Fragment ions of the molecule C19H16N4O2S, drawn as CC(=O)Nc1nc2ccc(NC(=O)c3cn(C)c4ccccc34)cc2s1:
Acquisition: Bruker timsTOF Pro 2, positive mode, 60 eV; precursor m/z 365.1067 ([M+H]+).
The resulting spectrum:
[158.0606, 1.00] [C10H8NO+] / [166.0438, 0.61] [C7H8N3S+] / [130.0655, 0.40] [C9H8N+] / [192.0232, 0.30] [C8H6N3OS+] / [103.0547, 0.12] / [133.0637, 0.12] / [124.0222, 0.08] / [150.0009, 0.07] / [77.0394, 0.06] [C6H5+] / [165.0360, 0.06] / [164.0284, 0.06] [C7H6N3S+] / [150.0258, 0.05] [C7H6N2S+]
